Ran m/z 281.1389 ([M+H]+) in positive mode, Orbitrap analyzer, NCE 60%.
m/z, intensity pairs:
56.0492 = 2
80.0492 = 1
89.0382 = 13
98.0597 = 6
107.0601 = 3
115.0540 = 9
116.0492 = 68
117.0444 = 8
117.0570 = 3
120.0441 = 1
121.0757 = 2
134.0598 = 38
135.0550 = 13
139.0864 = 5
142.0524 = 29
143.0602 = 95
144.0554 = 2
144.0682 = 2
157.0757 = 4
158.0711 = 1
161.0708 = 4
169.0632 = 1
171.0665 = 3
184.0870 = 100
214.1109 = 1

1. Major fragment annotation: 143.0602 C9H7N2+, 142.0524 C9H6N2+, 135.0550 C7H7N2O+
2. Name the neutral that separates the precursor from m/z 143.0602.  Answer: C7H10N2O
3. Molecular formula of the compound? C16H16N4O
4. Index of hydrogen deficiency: 11
5. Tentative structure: CCc1cc(Oc2ccc(-n3cccn3)cc2)nc(C)n1
